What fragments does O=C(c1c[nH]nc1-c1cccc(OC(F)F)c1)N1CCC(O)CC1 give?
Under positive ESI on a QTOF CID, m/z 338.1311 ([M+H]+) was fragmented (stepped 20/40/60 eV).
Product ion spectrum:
dominant (> 30 %): 102.092; 187.050; 237.047; 338.131
intermediate (5–30 %): 84.081; 114.034; 169.040; 215.046
CCS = 172.7
